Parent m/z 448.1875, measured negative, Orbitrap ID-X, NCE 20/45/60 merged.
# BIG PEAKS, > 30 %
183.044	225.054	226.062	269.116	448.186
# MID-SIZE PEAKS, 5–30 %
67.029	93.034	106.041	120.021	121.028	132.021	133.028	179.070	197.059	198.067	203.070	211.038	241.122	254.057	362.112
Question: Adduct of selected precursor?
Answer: [M-H]-
Question: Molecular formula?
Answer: C25H27N3O5
Question: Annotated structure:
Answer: CCCOc1ccc(C(O)=C2C(=O)C(=O)N(CCCn3ccnc3)C2c2ccc(C)o2)cc1
